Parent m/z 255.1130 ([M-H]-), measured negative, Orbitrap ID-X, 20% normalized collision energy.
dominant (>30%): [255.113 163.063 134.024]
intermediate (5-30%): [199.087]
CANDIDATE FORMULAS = C10H16F4N2O (+1.6 ppm), C8H13FN8O (+2.5 ppm), C15H16N2O2 (-3.5 ppm), C7H18ClFN6O (-4.6 ppm); 9 CHNOPSFCl formulas within 5 ppm
FORMULA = C15H16N2O2
PRECURSOR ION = C15H15N2O2-
SMILES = CCC(=O)Nc1cccc(OCc2cccnc2)c1
